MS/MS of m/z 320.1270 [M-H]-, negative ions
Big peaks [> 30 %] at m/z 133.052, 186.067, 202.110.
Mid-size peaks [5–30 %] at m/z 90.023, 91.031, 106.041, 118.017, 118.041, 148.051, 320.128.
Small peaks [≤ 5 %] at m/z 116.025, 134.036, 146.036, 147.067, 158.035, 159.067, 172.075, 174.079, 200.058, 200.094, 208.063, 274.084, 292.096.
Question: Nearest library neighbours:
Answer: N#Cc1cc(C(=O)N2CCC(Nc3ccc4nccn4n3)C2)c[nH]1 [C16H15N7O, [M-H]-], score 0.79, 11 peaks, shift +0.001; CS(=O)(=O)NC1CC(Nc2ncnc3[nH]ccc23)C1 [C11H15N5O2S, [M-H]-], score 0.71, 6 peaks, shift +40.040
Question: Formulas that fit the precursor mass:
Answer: C10H20ClF4N5 (-0.2 ppm), C16H15N7O (+1.5 ppm), C9H21F2N3O7 (-1.5 ppm), C15H19F4NO2 (-2.9 ppm), C14H25FNO2PS (+4.7 ppm); 43 CHNOPSFCl formulas within 10 ppm
Question: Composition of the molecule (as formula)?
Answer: C16H15N7O
Question: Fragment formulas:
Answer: 202.110 C10H12N5-; 186.067 C10H8N3O-; 133.052 C6H5N4-
Question: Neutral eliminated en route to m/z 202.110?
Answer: C6H2N2O
Question: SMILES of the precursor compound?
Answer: N#Cc1c[nH]c(C(=O)N2CCC(Nc3ccc4nccn4n3)C2)c1
Question: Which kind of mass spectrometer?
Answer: Bruker timsTOF Pro 2
Question: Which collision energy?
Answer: 40 eV
Question: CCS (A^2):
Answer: 178.0
